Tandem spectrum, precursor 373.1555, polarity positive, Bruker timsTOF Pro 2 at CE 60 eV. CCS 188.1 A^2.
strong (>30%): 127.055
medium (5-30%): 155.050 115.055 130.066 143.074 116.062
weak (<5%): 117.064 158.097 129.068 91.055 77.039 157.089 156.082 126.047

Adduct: [M+H]+
Formula: C23H20N2O3
Smiles: c1cccc2c(C(=O)N3CCc4c(cccc4N4CCOC4=O)C3)cccc12
